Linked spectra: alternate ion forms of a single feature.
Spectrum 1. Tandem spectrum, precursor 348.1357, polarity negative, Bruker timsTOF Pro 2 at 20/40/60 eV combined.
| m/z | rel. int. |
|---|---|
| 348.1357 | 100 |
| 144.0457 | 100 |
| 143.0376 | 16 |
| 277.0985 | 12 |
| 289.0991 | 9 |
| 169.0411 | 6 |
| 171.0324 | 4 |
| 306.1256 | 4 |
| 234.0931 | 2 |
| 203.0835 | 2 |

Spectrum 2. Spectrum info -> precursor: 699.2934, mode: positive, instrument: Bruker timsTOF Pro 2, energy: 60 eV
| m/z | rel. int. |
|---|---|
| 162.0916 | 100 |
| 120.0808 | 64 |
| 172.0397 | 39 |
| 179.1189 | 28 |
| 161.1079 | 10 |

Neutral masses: 349.1430 from 348.1357 as [M-H]-, 349.1431 from 699.2934 as [2M+H]+.
Question: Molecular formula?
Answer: C20H19N3O3
Question: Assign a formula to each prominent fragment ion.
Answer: from the [M-H]- precursor, 289.0991 C18H13N2O2-; 277.0985 C17H13N2O2-; 169.0411 C10H5N2O-; 144.0457 C9H6NO-; 143.0376 C9H5NO-
Question: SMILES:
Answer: CC(=O)NCC(NC(=O)c1c[nH]c(=O)c2ccccc12)c1ccccc1
